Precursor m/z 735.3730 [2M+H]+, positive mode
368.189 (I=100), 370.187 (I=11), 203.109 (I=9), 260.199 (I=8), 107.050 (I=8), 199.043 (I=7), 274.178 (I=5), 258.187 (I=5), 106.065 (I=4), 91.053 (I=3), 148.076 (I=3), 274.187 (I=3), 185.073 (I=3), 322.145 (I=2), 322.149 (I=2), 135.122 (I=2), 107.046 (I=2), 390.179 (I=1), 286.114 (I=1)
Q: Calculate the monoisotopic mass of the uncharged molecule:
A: 367.1817
Q: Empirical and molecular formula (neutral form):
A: C19H29NO4S
Q: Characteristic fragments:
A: 91.053 = benzyl/tropylium
Q: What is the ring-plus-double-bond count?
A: 6
Q: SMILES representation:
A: CC(CC(=O)NCc1ccc(S(=O)(=O)CCO)cc1)C1CCCCC1
Q: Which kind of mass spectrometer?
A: Bruker timsTOF Pro 2
Q: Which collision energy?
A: 60 eV
Q: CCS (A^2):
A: 271.9
